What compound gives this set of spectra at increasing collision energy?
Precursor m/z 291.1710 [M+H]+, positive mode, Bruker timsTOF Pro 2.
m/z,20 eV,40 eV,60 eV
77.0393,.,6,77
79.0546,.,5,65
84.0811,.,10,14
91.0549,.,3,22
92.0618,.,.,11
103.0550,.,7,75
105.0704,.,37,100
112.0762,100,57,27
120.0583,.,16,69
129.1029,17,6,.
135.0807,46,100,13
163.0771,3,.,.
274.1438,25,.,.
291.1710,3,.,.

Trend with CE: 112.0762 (C6H10NO+) dominant early, 105.0704 (C8H9+) dominant late.
Question: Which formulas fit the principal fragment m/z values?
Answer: 274.1438 C16H20NO3+; 135.0807 C9H11O+; 129.1029 C6H13N2O+; 120.0583 C8H8O+; 112.0762 C6H10NO+; 105.0704 C8H9+; 103.0550 C8H7+; 92.0618 C7H8+
Question: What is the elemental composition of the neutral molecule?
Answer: C16H22N2O3
Question: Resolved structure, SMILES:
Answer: COc1cccc(C(C)C(=O)N(C)C2CC(C(N)=O)C2)c1
